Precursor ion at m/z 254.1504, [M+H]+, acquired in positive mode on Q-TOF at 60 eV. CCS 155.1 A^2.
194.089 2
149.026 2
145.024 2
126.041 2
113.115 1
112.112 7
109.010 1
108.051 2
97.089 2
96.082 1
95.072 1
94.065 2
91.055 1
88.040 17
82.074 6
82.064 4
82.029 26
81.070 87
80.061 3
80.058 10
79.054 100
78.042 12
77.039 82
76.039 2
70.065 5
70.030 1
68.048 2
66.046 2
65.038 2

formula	C12H19N3O3
rdbe	5
smiles	CN(CC1CCCC1O)C(=O)NCc1ccon1
